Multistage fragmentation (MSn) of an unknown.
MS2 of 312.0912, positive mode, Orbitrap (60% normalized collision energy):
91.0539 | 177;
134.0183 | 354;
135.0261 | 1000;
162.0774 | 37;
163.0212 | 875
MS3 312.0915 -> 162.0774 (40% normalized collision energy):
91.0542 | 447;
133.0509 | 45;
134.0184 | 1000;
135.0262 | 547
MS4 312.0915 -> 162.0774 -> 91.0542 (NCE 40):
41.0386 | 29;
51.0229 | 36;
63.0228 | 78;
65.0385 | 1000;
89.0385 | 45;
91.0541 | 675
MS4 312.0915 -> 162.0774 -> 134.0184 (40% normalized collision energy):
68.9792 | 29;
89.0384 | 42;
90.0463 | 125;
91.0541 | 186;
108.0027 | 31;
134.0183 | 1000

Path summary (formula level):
C15H14N5OS+ -(C8H6OS)-> C7H8N5+
Precursor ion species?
[M+H]+
Candidate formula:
C15H13N5OS
2D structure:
Cn1ncc2c(NCc3cc(-c4ccoc4)cs3)ncnc21
